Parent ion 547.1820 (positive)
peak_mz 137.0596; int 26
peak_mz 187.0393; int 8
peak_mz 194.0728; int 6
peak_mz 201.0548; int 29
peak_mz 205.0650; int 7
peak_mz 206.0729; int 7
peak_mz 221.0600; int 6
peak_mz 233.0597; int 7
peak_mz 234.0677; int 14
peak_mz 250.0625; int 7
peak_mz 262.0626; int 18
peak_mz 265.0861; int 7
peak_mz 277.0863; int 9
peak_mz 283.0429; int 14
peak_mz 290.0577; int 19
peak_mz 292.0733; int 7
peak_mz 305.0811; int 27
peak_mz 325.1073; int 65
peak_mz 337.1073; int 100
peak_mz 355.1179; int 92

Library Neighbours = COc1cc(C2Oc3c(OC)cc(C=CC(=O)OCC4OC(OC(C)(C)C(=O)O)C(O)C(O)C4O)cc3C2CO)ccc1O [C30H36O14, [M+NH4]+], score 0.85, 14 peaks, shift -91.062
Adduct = [M+H]+
Formula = C27H30O12
Fragments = 355.1179 C20H19O6+; 337.1073 C20H17O5+; 325.1073 C19H17O5+
Smiles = COc1cc(C2Oc3c(OC)cc(C=CC(=O)OC4CC(O)(C(=O)O)CC(O)C4O)cc3C2CO)ccc1O
Instrument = Orbitrap ID-X, MSn scans merged into one pseudo-MS2
Collision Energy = merged NCE 15/20/40/60
